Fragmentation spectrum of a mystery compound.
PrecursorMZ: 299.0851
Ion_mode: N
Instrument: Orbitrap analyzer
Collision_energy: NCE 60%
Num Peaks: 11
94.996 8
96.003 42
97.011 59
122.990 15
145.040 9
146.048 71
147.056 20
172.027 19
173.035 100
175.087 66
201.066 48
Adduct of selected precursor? [M-H]-
Give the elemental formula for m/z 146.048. C8H6N2O-
Neutral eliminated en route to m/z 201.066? C5H6S
What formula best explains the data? C16H16N2O2S
What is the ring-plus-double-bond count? 10
Anyone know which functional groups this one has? amide; lactam; benzene ring; thiophene
Deduced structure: CCN1C(=O)Cc2cc(NC(=O)Cc3cccs3)ccc21
